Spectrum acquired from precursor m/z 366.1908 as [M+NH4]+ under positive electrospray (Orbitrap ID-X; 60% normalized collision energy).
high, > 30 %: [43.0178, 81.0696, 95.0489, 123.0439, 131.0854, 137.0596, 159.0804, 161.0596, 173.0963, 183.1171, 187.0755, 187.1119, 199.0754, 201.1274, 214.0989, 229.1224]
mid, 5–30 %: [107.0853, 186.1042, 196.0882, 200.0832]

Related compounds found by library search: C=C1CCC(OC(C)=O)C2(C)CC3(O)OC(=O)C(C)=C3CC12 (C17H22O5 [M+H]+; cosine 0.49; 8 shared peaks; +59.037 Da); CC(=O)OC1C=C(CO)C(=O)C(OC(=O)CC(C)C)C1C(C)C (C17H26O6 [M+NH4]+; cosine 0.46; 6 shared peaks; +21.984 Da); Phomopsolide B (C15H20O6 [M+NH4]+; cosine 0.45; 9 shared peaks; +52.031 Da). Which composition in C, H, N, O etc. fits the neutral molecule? C19H24O6. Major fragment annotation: 201.1274 C14H17O+, 159.0804 C11H11O+, 123.0439 C7H7O2+. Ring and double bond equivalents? 8. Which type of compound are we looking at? Lipids and lipid-like molecules > Prenol lipids > Sesquiterpenoids. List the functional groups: ester, ketone, furan. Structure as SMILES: CC(=O)OC1CCC(C)C2(C)C(OC(C)=O)c3c(C)coc3C(=O)C12.
